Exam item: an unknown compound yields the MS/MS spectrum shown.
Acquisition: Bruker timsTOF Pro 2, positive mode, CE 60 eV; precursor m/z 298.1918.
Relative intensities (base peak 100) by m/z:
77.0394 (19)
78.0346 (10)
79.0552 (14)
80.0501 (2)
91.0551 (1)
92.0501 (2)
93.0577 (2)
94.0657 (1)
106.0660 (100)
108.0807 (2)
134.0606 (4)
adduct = [M+H]+
neutral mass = 297.1841
precursor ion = C18H24N3O+
fragments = 134.0606 C8H8NO+, 106.0660 C7H8N+, 78.0346 C5H4N+, 77.0394 C6H5+
formula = C18H23N3O
rdbe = 9
smiles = Cc1cc(NCc2cccnc2C)ccc1C(=O)NC(C)C
name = 2-methyl-4-{[(2-methylpyridin-3-yl)methyl]amino}-N-(propan-2-yl)benzamide
